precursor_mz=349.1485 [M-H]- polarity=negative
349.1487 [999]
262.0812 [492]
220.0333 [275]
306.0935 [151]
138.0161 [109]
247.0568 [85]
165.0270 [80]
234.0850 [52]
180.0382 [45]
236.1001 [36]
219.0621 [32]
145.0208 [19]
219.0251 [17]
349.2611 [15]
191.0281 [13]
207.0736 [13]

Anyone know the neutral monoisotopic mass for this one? 350.1554. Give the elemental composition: C17H20F2N4O2. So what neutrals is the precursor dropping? C4H9NO (morpholine) to 262.0812. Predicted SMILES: CC(C)C(Nc1cnc2cc(F)c(F)cc2n1)C(=O)N1CCOCC1. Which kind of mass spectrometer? Bruker timsTOF Pro 2. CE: 20/40/60 eV combined. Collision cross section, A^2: 179.3.
